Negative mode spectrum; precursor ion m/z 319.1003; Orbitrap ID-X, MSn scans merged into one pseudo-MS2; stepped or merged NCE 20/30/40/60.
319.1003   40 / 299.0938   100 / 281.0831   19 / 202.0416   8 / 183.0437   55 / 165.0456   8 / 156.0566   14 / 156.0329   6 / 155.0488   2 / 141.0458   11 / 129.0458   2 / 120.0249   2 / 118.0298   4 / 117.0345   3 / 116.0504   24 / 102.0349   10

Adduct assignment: [M-H]-. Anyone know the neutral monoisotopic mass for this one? 320.1073. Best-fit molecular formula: C18H13FN4O. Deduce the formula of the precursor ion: C18H12FN4O-. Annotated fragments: 299.0938 C18H11N4O-; 281.0831 C18H9N4-; 183.0437 C10H5N3O-; 156.0566 C9H6N3-; 116.0504 C8H6N-. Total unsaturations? 14. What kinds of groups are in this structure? amide; nitrile; benzene ring; pyrazole; aryl fluoride. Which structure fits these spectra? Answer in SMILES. Cc1c(C#N)cccc1C(=O)Nc1cn[nH]c1-c1ccccc1F. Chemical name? 3-cyano-N-[3-(2-fluorophenyl)-1H-pyrazol-4-yl]-2-methylbenzamide.
